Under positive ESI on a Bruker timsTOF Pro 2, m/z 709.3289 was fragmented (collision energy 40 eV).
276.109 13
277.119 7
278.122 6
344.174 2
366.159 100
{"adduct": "[2M+Na]+", "formula": "C19H22FN3O2"}
